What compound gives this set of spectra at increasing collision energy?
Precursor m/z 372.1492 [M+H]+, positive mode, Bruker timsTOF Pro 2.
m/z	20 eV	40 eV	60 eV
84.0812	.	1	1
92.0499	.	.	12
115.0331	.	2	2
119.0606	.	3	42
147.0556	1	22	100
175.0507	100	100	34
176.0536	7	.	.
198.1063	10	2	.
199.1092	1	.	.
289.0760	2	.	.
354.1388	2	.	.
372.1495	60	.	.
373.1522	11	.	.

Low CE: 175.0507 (C9H7N2O2+) most intense. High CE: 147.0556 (C8H7N2O+) most intense.
FRAGMENTS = 198.1063 C9H16N3S+; 175.0507 C9H7N2O2+; 147.0556 C8H7N2O+; 119.0606 C7H7N2+; 92.0499 C6H6N+
FORMULA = C18H21N5O2S
SMILES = Cc1csc(NC2CCN(C(=O)c3ccc4[nH]c(=O)n(C)c4c3)CC2)n1
